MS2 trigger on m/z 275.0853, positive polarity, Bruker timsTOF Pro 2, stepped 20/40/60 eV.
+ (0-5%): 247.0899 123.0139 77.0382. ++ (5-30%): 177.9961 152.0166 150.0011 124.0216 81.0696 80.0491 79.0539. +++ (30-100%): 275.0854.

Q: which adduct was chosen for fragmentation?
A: [M+H]+
Q: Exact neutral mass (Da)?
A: 274.0776
Q: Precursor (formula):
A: C14H15N2O2S+
Q: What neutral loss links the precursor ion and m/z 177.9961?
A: C6H11N
Q: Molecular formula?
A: C14H14N2O2S
Q: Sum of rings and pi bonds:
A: 9
Q: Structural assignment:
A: O=C(c1cnc(-c2ccco2)s1)N1CC2CCC1C2
